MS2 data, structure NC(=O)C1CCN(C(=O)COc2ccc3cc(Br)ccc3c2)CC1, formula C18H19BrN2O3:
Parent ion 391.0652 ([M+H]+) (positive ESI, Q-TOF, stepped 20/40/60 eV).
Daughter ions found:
strong (>30%): 82.065 [C5H8N+] 84.081 [C5H10N+] 112.076 [C6H10NO+] 127.087 [C6H11N2O+] 128.062 [C10H8+] 141.103 [C7H13N2O+] 156.058 [C11H8O+] 346.044 [C17H17BrNO2+] 391.065 [C18H20BrN2O3+]
medium (5-30%): 96.081 [C6H10N+] 184.053 [C12H8O2+] 234.975 [C11H8BrO+] 374.040 [C18H17BrNO3+]
